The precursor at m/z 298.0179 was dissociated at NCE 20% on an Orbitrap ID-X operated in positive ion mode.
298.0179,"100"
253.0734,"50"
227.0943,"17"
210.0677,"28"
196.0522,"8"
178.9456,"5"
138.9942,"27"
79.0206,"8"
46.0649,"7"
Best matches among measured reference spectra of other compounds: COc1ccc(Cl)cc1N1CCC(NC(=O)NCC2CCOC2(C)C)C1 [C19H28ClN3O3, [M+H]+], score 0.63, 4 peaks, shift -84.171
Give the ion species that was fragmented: [M+Na]+
Candidate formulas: C10H13NO4S2 (+0.3 ppm), C10H5N5O5 (-1.4 ppm), C6HF4N9 (-1.5 ppm), C7H11F2NO6S (+4.2 ppm); 20 CHNOPSFCl formulas within 5 ppm
What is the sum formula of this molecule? C10H13NO4S2
Functional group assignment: carboxylic acid, sulfonamide, pyrrolidine, thiophene
Please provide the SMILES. Cc1ccc(S(=O)(=O)N2CCCC2C(=O)O)s1
Name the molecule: 1-[(5-methylthiophen-2-yl)sulfonyl]pyrrolidine-2-carboxylic acid
